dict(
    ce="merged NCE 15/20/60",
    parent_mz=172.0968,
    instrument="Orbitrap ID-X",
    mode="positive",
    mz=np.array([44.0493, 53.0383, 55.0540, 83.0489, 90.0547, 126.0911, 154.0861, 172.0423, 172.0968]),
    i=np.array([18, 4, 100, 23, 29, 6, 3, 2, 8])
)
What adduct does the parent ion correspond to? [M+H]+. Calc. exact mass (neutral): 171.0895. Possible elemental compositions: C8H13NO3 (-0.1 ppm). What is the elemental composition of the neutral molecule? C8H13NO3. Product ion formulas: 126.0911 C7H12NO+; 90.0547 C3H8NO2+; 83.0489 C5H7O+; 55.0540 C4H7+; 53.0383 C4H5+; 44.0493 C2H6N+. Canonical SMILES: CC(NC(=O)C1CCC1)C(=O)O.
